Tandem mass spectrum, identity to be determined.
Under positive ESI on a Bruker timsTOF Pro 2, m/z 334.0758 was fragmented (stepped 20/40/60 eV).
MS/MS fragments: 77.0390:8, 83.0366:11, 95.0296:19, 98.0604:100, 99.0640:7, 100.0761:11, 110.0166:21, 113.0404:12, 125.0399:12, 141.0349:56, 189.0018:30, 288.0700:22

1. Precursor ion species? [M+H]+
2. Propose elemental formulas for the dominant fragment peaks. 288.0700 C12H15FNO4S+, 189.0018 C7H6FO3S+, 98.0604 C5H8NO+
3. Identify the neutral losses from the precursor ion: CH2O2 (formic acid (or H2O + CO)) to 288.0700
4. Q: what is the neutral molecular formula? C13H16FNO6S
5. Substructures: carboxylic acid; methoxy; sulfonamide; benzene ring; pyrrolidine; aryl fluoride
6. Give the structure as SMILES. COc1ccc(S(=O)(=O)N2CCC(OC)(C(=O)O)C2)c(F)c1
